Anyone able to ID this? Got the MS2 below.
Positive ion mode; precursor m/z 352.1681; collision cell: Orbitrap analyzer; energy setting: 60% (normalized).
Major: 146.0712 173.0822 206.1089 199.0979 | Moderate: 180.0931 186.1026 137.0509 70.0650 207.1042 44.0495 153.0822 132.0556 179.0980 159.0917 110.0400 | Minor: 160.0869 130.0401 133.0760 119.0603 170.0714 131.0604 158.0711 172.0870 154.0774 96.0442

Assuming [M+H]+, subtracting the adduct gives 352.1681 - 1.0073 = 351.1608 Da for the neutral.
A 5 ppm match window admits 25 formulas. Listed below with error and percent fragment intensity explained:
C18H18FN7 +0.1 ppm, 100%
C20H21F4N -0.5 ppm, 69%
C15H19F2N7O -3.1 ppm, 100%
Fragment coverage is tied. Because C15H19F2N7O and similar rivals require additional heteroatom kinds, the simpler C18H18FN7 is chosen (+0.1 ppm; RDBE 13).
How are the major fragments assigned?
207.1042 C10H12FN4+, loss of C8H7N3
206.1089 C11H13FN3+, loss of C7H6N4
199.0979 C11H11N4+, loss of C7H8FN3
186.1026 C11H12N3+, loss of C7H7FN4
180.0931 C9H11FN3+, loss of C9H8N4
173.0822 C9H9N4+, loss of C9H10FN3
146.0712 C8H8N3+, loss of C10H11FN4
137.0509 C7H6FN2+, loss of C11H13N5
70.0650 C4H8N+, loss of C14H11FN6
The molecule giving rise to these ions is Fc1c(C2CC2)ncnc1N1CCN(c2ncnc3cnccc23)CC1 (C18H18FN7).
